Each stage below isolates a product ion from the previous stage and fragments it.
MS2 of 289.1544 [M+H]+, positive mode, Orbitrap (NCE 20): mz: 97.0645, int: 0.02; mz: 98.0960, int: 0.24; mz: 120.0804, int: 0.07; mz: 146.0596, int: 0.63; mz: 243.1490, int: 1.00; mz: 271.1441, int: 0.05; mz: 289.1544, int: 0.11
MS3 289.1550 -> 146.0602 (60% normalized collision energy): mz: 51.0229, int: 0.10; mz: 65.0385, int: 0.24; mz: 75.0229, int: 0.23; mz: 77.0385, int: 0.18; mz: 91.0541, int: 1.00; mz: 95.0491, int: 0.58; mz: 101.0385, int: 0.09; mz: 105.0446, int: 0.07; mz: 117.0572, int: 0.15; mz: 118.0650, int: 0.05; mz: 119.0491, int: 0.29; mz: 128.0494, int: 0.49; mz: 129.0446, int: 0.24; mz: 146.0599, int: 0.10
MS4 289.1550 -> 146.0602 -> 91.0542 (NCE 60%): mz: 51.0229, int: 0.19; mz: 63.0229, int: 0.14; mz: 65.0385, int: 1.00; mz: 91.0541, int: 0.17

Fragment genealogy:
C16H21N2O3+ -(C7H13NO2)-> C9H8NO+ -(C2HNO)-> C7H7+
Q: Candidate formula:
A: C16H20N2O3
Q: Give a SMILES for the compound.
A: O=C(NC1(C(=O)O)CCCCC1)N1CCc2ccccc21
